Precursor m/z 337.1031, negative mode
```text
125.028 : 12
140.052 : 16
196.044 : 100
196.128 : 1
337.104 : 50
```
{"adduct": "[M-H]-", "neutral_mass": "338.1100", "candidate_formulas": "C16H19FN2O3S (+1.0 ppm), C12H18F3N4O2P (-4.6 ppm), C18H20ClFO3 (+5.5 ppm), C16H22ClF3S (+6.2 ppm), C12H15FN8OS (+8.9 ppm); 80 CHNOPSFCl formulas within 10 ppm", "formula": "C16H19FN2O3S", "precursor_ion": "C16H18FN2O3S-", "groups": "methoxy; aniline nitrogen; sulfonamide; benzene ring; aryl fluoride", "smiles": "COc1ccc(F)cc1NC(C)c1ccc(NS(C)(=O)=O)cc1", "instrument": "Bruker timsTOF Pro 2", "collision_energy": "20 eV", "ccs": "186.0"}
